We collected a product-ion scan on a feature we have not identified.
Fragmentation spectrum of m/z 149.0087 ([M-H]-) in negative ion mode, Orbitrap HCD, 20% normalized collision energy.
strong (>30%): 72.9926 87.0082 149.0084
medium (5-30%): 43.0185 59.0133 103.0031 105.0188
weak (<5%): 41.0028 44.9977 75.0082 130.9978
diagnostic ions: 59.0133 = acetate or sugar cross-ring ion
formula: C4H6O6
rdbe: 2
np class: Fatty acids > Fatty Acids and Conjugates > Hydroxy fatty acids
groups: carboxylic acid; alcohol
name: Tartaric acid
smiles: O=C(O)C(O)C(O)C(=O)O
